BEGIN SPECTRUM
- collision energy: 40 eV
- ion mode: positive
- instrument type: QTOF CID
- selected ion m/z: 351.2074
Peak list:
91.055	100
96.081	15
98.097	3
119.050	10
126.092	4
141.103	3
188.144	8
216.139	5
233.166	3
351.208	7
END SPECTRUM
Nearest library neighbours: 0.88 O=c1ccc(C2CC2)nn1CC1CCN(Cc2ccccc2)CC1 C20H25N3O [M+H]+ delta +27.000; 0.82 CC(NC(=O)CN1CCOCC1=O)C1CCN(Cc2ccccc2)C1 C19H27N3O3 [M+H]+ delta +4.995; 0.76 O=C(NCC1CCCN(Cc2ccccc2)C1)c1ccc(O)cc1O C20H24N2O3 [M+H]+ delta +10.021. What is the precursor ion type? [M+H]+. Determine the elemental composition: C22H26N2O2. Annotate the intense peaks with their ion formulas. 119.050 C8H7O+, 96.081 C6H10N+, 91.055 C7H7+. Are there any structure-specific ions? 91.055 = benzyl/tropylium. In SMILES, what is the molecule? CC1(C(=O)NC2COc3ccccc32)CCN(Cc2ccccc2)CC1.
